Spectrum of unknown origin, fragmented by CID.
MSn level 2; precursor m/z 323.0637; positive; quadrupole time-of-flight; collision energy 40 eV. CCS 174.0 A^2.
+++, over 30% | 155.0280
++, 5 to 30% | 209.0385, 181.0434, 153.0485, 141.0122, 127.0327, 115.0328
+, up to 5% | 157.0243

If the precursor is [M+H]+, then M = 323.0637 - 1.0073 = 322.0564 Da.
Mass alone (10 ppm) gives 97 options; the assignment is C13H14N4O2S2, error +1.9 ppm, RDBE 9.
Key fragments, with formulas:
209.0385 C9H9N2O2S+, loss of C4H6N2S
181.0434 C8H9N2OS+, loss of C5H6N2OS
155.0280 C6H7N2OS+, loss of C7H8N2OS
153.0485 C7H9N2S+, loss of C6H6N2O2S
141.0122 C5H5N2OS+, loss of C8H10N2OS
127.0327 C5H7N2S+, loss of C8H8N2O2S
115.0328 C4H7N2S+, loss of C9H8N2O2S
Verdict: (1R,2R)-N1,N2-bis(5-methyl-1,3-thiazol-2-yl)cyclopropane-1,2-dicarboxamide, formula C13H14N4O2S2, SMILES Cc1cnc(NC(=O)C2CC2C(=O)Nc2ncc(C)s2)s1.
Isomers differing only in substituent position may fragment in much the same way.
